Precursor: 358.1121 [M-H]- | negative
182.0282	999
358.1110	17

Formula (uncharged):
C19H21NO4S
Functional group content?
carboxylic acid, amide, benzene ring, thiophene
Which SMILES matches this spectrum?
CCC(CNC(=O)c1cc2c(s1)CCOC2)(C(=O)O)c1ccccc1
Name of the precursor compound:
2-phenyl-2-[({4H,6H,7H-thieno[3,2-c]pyran-2-yl}formamido)methyl]butanoic acid
MS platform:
Bruker timsTOF Pro 2
Energy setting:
20 eV
Collision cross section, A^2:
261.0
